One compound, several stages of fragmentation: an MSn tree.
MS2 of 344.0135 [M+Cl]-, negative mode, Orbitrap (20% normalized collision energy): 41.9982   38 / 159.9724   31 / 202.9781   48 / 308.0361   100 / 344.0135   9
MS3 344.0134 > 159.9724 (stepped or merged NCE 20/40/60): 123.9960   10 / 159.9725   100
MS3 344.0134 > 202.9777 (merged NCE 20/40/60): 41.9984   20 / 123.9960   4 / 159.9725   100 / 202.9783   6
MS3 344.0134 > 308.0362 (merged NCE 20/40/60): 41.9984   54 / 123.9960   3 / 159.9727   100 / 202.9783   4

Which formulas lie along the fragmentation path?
C14H13Cl3N3O- -(C8H9ClN2O)-> C6H4Cl2N-
C14H13Cl3N3O- -(C7H8ClN)-> C7H5Cl2N2O-
C14H13Cl3N3O- -(ClH)-> C14H12Cl2N3O-
{"formula": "C14H13Cl2N3O", "smiles": "O=C(NCCc1ccncc1)Nc1ccc(Cl)c(Cl)c1"}
